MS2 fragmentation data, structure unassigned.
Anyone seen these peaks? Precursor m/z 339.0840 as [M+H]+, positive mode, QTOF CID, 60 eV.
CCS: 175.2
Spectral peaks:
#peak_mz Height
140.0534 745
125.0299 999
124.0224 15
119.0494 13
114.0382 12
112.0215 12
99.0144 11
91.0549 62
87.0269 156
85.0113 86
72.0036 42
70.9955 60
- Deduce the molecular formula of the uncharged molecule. C15H18N2O3S2
- Enter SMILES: CCc1csc(C(C)NS(=O)(=O)c2cccc3c2OCC3)n1
